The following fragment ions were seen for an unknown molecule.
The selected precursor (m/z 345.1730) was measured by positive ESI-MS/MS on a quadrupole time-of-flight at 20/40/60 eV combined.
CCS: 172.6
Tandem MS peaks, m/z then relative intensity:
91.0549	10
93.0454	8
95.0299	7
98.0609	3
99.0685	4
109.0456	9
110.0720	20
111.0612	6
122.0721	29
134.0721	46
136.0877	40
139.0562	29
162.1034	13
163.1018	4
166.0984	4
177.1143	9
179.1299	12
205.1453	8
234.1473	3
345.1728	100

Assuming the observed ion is [M+H]+, M is 345.1730 - 1.0073 = 344.1657 Da.
Of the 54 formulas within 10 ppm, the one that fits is C18H21FN4O2 (+2.5 ppm, RDBE 10).
Product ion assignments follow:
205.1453 C11H17N4+, loss of C7H5FO2
139.0562 C8H8FO+, loss of C10H14N4O
111.0612 C7H8F+, loss of C11H14N4O2
109.0456 C7H6F+, loss of C11H16N4O2; fluorobenzyl
98.0609 C5H8NO+, loss of C13H14FN3O
95.0299 C6H4F+, loss of C12H18N4O2
Our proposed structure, Cc1ccnc(N2CCN(C(=O)C(C)Oc3ccccc3F)CC2)n1, matches the formula C18H21FN4O2.
